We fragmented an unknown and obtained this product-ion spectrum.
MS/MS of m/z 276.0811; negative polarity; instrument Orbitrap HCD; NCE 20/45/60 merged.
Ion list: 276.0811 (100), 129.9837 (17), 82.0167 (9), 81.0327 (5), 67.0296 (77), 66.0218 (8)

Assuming [M-H]-, subtracting the adduct gives 276.0811 + 1.0073 = 277.0884 Da for the neutral.
Taking C13H15N3O2S from the 17 candidates at 5 ppm (-0.4 ppm error, RDBE 8).
Assign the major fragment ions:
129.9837 C3H2N2O2S-, loss of C10H12N
67.0296 C3H3N2-, loss of C10H11NO2S
66.0218 C3H2N2-, loss of C10H12NO2S
Substructures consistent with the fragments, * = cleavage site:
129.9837 *S(=O)(=O)c1cn[nH]c1
67.0296 *c1cn[nH]c1
66.0218 *c1cn[nH]c1
Output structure O=S(=O)(NC1CCCc2ccccc21)c1cn[nH]c1, formula C13H15N3O2S.
